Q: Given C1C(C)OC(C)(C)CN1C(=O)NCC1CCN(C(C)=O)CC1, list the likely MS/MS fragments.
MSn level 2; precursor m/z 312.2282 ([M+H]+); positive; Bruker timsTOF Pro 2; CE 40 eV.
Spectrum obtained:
weak (below 5%): 128.1074 [C7H14NO+]	98.0605 [C5H8NO+]	140.1079 [C8H14NO+]	84.0810 [C5H10N+]	70.0659 [C4H8N+]	157.1349 [C8H17N2O+] | medium (5-30%): 183.1137 [C9H15N2O2+]	95.0857 [C7H11+]	84.0449 [C4H6NO+]	73.0652 [C4H9O+]	156.1025 [C8H14NO2+]	110.0969 [C7H12N+] | strong (above 30% of base peak): 112.1126 [C7H14N+]	130.1231 [C7H16NO+]	141.1027 [C7H13N2O+]	98.0969 [C6H12N+]
CCS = 177.9
